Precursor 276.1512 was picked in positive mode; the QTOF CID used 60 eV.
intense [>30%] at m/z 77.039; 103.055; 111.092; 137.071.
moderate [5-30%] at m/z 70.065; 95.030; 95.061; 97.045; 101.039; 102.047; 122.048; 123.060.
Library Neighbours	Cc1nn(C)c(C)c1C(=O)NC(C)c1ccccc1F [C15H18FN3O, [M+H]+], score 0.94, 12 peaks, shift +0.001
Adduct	[M+H]+
Candidate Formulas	C17H22ClN (-0.6 ppm), C15H18FN3O (+1.9 ppm), C18H17N3 (+6.1 ppm); 12 CHNOPSFCl formulas within 10 ppm
Formula	C15H18FN3O
Fragments	137.071 C7H9N2O+; 123.060 C8H8F+; 111.092 C6H11N2+; 103.055 C8H7+; 77.039 C6H5+
Groups	amide; benzene ring; pyrazole; aryl fluoride
Smiles	Cc1nn(C)c(C)c1C(=O)NC(C)c1cccc(F)c1
